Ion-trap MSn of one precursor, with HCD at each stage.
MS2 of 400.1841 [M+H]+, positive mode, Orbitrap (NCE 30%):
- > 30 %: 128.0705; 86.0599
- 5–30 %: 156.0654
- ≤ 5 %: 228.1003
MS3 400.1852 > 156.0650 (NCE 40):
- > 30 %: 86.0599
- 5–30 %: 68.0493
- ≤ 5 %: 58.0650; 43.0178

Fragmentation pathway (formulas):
C19H25F3N3O3+ -(C12H15F3N2)-> C7H10NO3+
Elemental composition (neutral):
C19H24F3N3O3
Enter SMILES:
N1(C(C)=O)CC(O)CC1C(=O)NC1CN(CC(F)(F)F)CC1c1ccccc1
